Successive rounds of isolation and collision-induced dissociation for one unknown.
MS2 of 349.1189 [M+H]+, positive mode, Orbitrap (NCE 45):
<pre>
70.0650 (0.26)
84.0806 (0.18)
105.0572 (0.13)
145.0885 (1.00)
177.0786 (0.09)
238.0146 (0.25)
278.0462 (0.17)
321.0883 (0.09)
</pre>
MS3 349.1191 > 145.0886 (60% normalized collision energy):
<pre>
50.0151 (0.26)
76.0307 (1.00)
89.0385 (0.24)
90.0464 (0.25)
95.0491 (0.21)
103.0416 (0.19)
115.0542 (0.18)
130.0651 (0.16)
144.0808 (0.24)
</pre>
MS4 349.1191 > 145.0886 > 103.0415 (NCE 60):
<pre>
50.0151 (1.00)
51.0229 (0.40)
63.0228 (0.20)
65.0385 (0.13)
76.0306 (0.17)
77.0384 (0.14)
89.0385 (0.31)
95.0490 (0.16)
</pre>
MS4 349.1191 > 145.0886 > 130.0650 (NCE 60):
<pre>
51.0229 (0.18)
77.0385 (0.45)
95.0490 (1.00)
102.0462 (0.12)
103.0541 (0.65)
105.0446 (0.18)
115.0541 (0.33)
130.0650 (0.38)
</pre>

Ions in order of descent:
C15H20F3N2O2S+ -(C5H9F3NO2S)-> C10H11N+ -(C3H6)-> C7H5N+
C15H20F3N2O2S+ -(C5H9F3NO2S)-> C10H11N+ -(CH3)-> C9H8N+
{"formula": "C15H19F3N2O2S", "smiles": "O=S(=O)(c1ccc(N2CCC(N3CCCC3)C2)cc1)C(F)(F)F"}
